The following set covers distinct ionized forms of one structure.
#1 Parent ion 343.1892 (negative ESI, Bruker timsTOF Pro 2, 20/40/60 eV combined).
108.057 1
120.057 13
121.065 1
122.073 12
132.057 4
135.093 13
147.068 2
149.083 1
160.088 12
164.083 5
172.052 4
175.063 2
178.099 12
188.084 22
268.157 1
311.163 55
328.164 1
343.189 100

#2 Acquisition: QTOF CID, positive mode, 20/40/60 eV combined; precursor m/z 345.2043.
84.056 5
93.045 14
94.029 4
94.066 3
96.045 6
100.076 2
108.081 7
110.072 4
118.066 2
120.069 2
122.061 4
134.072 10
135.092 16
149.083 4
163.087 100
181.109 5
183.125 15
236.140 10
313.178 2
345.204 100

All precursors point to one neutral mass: 344.1965 from 343.1892 as [M-H]-; 344.1970 from 345.2043 as [M+H]+.
Which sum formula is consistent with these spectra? C17H24N6O2
What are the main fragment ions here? from the [M+H]+ precursor, 183.125 C8H15N4O+, 163.087 C9H11N2O+, 135.092 C8H11N2+, 134.072 C7H8N3+, 93.045 C5H5N2+
Candidate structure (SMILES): COC1CC(c2nc(C)n[nH]2)N(C(=O)c2cnc(C(C)C)nc2C)C1
